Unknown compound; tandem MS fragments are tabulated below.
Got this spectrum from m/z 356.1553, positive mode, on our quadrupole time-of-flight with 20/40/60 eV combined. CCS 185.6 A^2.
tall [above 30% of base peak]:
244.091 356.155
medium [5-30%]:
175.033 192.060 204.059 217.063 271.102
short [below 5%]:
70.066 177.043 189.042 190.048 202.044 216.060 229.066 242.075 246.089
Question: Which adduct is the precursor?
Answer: [M+H]+
Question: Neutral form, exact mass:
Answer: 355.1467
Question: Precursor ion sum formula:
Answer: C18H22N5OS+
Question: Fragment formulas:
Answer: 244.091 C13H14N3S+; 216.060 C11H10N3S+; 204.059 C10H10N3S+; 202.044 C10H8N3S+; 192.060 C9H10N3S+; 175.033 C9H7N2S+
Question: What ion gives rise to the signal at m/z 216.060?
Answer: C11H10N3S+
Question: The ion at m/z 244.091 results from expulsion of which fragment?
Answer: C5H8N2O
Question: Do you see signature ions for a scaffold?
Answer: 70.066 = pyrrolinium (proline/pyrrolidine immonium)
Question: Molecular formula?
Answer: C18H21N5OS
Question: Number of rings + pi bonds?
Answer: 11
Question: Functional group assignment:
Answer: pyrrolidine; thiophene; pyrimidine
Question: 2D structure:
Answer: CC(C)c1nc(C2CCCN2c2ncnc3sc4c(c23)CCC4)no1
